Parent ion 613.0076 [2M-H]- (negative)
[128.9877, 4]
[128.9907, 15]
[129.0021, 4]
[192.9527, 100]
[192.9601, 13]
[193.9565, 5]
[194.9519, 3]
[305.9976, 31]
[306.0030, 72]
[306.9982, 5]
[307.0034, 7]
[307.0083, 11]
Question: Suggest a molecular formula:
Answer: C11H11ClFNO4S
Question: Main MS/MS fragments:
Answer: 192.9527 C6H3ClFO2S-; 128.9907 C6H3ClF-
Question: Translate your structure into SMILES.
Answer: O=C(O)C1CCCN1S(=O)(=O)c1ccc(F)c(Cl)c1
Question: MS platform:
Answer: Bruker timsTOF Pro 2
Question: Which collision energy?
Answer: 20/40/60 eV combined
Question: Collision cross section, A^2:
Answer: 219.8
